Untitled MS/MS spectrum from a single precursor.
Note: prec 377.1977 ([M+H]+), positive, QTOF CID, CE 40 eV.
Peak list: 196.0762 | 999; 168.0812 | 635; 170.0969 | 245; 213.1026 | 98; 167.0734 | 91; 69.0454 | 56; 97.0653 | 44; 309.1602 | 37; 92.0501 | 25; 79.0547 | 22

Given [M+H]+, one obtains M = 377.1977 - 1.0073 = 376.1904 Da.
Searched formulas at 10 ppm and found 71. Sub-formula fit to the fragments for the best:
C22H24N4O2 +1.3 ppm, 98%
C19H25FN4O3 -1.7 ppm, 96%
C20H29N2O3P -3.1 ppm, 96%
C15H21FN10O +5.4 ppm, 96%
Scoring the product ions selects C22H24N4O2 (mass error +1.3 ppm, RDBE 13).
Fragment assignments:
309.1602 C19H21N2O2+, loss of C3H4N2
213.1026 C13H13N2O+, loss of C9H12N2O
196.0762 C13H10NO+, loss of C9H15N3O
170.0969 C12H12N+, loss of C10H13N3O2
168.0812 C12H10N+, loss of C10H15N3O2
167.0734 C12H9N+, loss of C10H16N3O2
97.0653 C6H9O+, loss of C16H16N4O
69.0454 C3H5N2+, loss of C19H20N2O2
Fragment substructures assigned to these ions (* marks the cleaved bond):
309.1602 *CC1CC(O)C(NC(=O)c2cccc(Nc3ccccc3)c2)C1
213.1026 *NC(=O)c1cccc(Nc2ccccc2)c1
196.0762 *C(=O)c1cccc(Nc2ccccc2)c1
170.0969 *c1cccc(Nc2ccccc2)c1
Formula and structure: C22H24N4O2; c1ccc(C(=O)NC2CC(Cn3ccnc3)CC2O)cc1Nc1ccccc1
